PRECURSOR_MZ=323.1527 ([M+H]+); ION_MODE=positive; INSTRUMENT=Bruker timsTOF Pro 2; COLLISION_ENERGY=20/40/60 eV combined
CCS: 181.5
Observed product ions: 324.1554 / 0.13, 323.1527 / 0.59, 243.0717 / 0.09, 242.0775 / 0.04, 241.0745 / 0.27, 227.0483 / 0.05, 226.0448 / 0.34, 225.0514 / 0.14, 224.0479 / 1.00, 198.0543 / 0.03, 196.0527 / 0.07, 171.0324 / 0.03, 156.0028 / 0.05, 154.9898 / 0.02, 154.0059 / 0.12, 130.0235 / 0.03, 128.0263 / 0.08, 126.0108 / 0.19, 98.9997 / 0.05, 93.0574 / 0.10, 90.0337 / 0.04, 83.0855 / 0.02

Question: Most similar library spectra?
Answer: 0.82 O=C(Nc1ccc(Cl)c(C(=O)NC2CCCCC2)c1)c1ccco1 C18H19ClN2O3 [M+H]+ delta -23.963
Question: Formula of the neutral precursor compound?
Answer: C17H23ClN2O2
Question: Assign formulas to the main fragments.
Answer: 241.0745 C11H14ClN2O2+, 224.0479 C11H11ClNO2+, 196.0527 C10H11ClNO+, 154.0059 C7H5ClNO+, 128.0263 C6H7ClN+, 126.0108 C6H5ClN+, 93.0574 C6H7N+, 90.0337 C6H4N+
Question: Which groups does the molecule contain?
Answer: amide; benzene ring; aryl chloride
Question: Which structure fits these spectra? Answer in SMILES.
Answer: CCCC(=O)Nc1ccc(Cl)c(C(=O)NC2CCCCC2)c1
